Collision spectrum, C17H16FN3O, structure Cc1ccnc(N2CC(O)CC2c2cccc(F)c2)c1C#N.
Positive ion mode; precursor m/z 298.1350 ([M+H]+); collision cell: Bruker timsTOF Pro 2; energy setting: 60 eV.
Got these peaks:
moderate (5–30 %):
133.0646 [C9H9O+]; 90.0346; 143.0614; 118.0528 [C7H6N2+]; 119.0609 [C7H7N2+]; 144.0674 [C9H8N2+]
intense (> 30 %):
146.0580; 117.0453 [C7H5N2+]; 170.0721; 127.0546 [C10H7+]; 121.0766 [C7H9N2+]
